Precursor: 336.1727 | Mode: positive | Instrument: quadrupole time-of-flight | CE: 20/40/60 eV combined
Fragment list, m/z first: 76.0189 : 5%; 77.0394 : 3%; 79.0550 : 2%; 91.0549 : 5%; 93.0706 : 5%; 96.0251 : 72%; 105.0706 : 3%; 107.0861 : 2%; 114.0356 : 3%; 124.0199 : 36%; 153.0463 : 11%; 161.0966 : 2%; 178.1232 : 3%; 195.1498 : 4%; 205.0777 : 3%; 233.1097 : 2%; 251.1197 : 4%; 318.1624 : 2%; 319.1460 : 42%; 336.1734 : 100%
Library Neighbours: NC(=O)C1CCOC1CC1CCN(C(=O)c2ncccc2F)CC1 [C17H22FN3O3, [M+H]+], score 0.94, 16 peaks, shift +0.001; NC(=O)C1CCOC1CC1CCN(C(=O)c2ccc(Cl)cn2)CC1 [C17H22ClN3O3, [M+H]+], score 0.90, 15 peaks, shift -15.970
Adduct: [M+H]+
Neutral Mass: 335.1645
Formula: C17H22FN3O3
Groups: amide, pyridine, piperidine, aryl fluoride
Smiles: n1cc(F)ccc1C(=O)N1CCC(CC2OCCC2C(N)=O)CC1
Name: (2R,3R)-2-{[1-(5-fluoropyridine-2-carbonyl)piperidin-4-yl]methyl}oxolane-3-carboxamide
